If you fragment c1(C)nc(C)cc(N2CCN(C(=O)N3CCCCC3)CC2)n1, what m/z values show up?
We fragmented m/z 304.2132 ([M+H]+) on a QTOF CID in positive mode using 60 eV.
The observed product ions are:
{69.0707, 0.50} = C5H9+
{70.0648, 0.22} = C4H8N+
{82.0654, 0.17} = C5H8N+
{83.0605, 0.26} = C4H7N2+
{84.0818, 0.14} = C5H10N+
{92.0508, 0.20} = C6H6N+
{107.0613, 0.22} = C6H7N2+
{108.0694, 0.49} = C6H8N2+
{109.0767, 0.74} = C6H9N2+
{112.0774, 0.34} = C6H10NO+
{122.0845, 0.48} = C7H10N2+
{123.0928, 0.79} = C7H11N2+
{136.0885, 0.38} = C7H10N3+
{150.0682, 0.14}
{150.1045, 1.00} = C8H12N3+
{181.1344, 0.35} = C10H17N2O+
